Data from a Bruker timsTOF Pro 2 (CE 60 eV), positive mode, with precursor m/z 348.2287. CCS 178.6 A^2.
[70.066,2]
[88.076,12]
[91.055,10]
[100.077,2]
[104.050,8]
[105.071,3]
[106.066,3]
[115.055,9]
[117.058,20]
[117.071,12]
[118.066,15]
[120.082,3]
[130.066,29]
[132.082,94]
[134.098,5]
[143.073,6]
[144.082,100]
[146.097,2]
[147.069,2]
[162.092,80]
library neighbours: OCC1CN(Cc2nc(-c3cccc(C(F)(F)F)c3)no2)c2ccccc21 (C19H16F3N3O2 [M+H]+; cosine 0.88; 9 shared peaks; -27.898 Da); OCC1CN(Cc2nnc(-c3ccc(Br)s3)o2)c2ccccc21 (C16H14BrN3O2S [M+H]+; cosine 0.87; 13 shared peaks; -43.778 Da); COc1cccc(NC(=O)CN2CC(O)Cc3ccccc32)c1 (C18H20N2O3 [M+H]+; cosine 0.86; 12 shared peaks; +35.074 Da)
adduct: [M+H]+
candidate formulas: C19H29N3O3 (+1.5 ppm), C14H30ClN7O (+4.0 ppm), C16H30F5NO (-9.6 ppm); 19 CHNOPSFCl formulas within 10 ppm
formula: C19H29N3O3
precursor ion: C19H30N3O3+
fragments: 162.092 C10H12NO+, 144.082 C10H10N+, 132.082 C9H10N+, 130.066 C9H8N+, 118.066 C8H8N+, 117.071 C9H9+, 117.058 C8H7N+, 88.076 C4H10NO+
smiles: CC(C)(CNC(=O)CN1CC(O)Cc2ccccc21)N1CCOCC1
